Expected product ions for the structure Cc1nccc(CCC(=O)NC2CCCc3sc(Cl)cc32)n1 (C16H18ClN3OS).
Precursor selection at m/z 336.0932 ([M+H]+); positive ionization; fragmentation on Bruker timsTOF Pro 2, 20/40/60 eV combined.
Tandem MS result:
91.055 56
121.077 699 C7H9N2+
130.972 30 C5H4ClS+
134.019 23 C8H6S+
135.027 294 C8H7S+
136.035 363 C8H8S+
137.016 25
149.072 244 C8H9N2O+
166.098 163 C8H12N3O+
171.004 999 C8H8ClS+
336.094 364 C16H19ClN3OS+
Collision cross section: 171.1
